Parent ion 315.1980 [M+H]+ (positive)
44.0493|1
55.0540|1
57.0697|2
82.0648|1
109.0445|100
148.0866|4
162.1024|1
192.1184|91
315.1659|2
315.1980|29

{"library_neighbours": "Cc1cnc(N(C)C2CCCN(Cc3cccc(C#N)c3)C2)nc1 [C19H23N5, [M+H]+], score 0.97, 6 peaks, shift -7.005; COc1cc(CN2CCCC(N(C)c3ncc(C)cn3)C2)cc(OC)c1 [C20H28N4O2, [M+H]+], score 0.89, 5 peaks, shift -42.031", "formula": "C18H23FN4", "smiles": "Cc1cnc(N(C)C2CCCN(Cc3ccccc3F)C2)nc1", "name": "N-{1-[(2-fluorophenyl)methyl]piperidin-3-yl}-N,5-dimethylpyrimidin-2-amine", "instrument": "Orbitrap ID-X", "collision_energy": "merged NCE 20/30/60"}
